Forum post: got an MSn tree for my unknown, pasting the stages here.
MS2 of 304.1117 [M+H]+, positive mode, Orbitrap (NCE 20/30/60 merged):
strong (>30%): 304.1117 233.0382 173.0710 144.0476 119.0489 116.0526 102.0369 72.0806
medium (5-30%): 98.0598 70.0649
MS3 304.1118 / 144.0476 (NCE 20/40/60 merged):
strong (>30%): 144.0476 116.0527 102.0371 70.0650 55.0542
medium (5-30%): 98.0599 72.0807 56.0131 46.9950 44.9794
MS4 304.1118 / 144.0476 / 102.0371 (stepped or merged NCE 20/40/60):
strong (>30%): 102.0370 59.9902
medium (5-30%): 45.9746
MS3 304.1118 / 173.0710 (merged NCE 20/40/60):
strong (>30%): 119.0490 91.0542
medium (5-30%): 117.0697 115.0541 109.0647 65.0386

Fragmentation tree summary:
C15H18N3O2S+, minus C9H8N2O gives C6H10NOS+, minus C2H2O gives C4H8NS+
- Assigned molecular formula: C15H17N3O2S
- Assigned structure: Cc1cccc(-c2nnc(SCC(=O)N3CCCC3)o2)c1
